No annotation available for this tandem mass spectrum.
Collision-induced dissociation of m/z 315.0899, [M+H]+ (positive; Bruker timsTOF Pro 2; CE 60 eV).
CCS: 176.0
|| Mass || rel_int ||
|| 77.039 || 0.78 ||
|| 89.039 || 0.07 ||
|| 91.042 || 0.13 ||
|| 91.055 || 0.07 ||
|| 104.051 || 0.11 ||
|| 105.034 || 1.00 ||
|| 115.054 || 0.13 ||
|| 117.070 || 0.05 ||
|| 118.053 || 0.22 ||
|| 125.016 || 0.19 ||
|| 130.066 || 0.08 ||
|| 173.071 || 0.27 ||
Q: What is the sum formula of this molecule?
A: C17H15ClN2O2
Q: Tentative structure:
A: Cc1cc(OC(C)c2nnc(-c3ccccc3)o2)ccc1Cl
